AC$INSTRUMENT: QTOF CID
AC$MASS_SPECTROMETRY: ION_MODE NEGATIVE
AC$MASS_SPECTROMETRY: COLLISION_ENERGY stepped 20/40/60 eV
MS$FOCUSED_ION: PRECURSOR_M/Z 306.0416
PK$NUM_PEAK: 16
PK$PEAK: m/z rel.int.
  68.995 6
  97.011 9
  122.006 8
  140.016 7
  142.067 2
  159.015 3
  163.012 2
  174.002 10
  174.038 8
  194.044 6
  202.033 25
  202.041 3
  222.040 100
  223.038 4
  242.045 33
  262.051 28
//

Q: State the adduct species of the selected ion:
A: [M-H]-
Q: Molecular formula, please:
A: C12H12F3NO3S
Q: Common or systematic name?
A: 1-(4-methylthiophene-3-carbonyl)-3-(trifluoromethyl)pyrrolidine-3-carboxylic acid
Q: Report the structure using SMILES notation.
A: Cc1cscc1C(=O)N1CCC(C(=O)O)(C(F)(F)F)C1
